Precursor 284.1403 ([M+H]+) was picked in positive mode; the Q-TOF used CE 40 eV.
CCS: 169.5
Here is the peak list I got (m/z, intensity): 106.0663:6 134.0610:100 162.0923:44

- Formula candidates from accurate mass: C9H17N9S (+0.9 ppm), C16H17N3O2 (+3.3 ppm), C10H19F2N3O4 (-4.7 ppm), C11H18ClN7 (+6.4 ppm), C11H15F2N7 (-9.5 ppm); 20 CHNOPSFCl formulas within 10 ppm
- what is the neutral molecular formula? C16H17N3O2
- Resolved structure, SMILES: O=C(NC1CCCOC1c1ccncc1)c1ccncc1
